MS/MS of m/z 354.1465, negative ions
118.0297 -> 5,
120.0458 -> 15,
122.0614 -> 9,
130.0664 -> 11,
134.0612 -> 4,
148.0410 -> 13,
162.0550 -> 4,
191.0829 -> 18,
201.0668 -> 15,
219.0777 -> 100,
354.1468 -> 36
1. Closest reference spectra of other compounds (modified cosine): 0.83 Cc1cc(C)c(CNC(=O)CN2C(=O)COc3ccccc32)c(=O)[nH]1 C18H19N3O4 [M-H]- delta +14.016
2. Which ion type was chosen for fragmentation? [M-H]-
3. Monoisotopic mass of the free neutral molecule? 355.1532
4. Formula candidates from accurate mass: C12H27ClN5O3P (-0.6 ppm), C19H21N3O4 (+1.6 ppm), C14H30ClN3OS2 (+5.3 ppm), C11H23ClF5N5 (-6.9 ppm), C9H22ClF4N7O (+7.7 ppm); 59 CHNOPSFCl formulas within 10 ppm
5. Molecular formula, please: C19H21N3O4
6. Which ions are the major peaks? 219.0777 C11H11N2O3-; 201.0668 C11H9N2O2-; 191.0829 C10H11N2O2-; 148.0410 C8H6NO2-; 120.0458 C7H6NO-
7. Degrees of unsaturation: 11
8. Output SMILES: Cc1cc(C)c(CNC(=O)CN2C(=O)C(C)Oc3ccccc32)c(=O)[nH]1
9. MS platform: Bruker timsTOF Pro 2
10. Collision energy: stepped 20/40/60 eV
11. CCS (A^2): 179.2
